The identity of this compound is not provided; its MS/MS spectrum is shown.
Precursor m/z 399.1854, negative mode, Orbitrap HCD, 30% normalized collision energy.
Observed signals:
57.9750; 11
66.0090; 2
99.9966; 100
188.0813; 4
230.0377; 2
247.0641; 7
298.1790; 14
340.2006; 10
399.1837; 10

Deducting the [M-H]- adduct from the precursor gives 399.1854 + 1.0073 = 400.1927 Da.
45 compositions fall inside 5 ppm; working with C21H28N4O2S (-1.6 ppm; RDBE 10).
Diagnostic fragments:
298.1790 C19H24NO2-, loss of C2H3N3S
99.9966 C2H2N3S-, loss of C19H25NO2
Q: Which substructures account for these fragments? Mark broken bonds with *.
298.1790 *C(=O)C(Cc1ccccc1)NC(=O)C1CCC(C(C)C)CC1
99.9966 *Nc1nncs1
What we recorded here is N-)(2R)-1-oxo-3-phenyl-1-(1,3,4-thiadiazol-2-ylamino)propan-2-yl(-4-propan-2-ylcyclohexane-1-carboxamide, with formula C21H28N4O2S and SMILES c1(NC(=O)C(Cc2ccccc2)NC(=O)C2CCC(C(C)C)CC2)nncs1.
